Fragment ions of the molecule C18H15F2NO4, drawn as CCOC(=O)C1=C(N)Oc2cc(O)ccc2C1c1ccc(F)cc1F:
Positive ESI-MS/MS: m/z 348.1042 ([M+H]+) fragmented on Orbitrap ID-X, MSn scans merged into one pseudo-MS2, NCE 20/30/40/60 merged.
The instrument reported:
30-100%: m/z 235.057 [C13H9F2O2+] / 348.105 [C18H16F2NO4+]
5-30%: m/z 68.997 [C3HO2+] / 127.035 [C7H5F2+] / 159.060 / 188.043 [C12H6F2+] / 215.050 [C13H8FO2+] / 302.063 [C16H10F2NO3+]
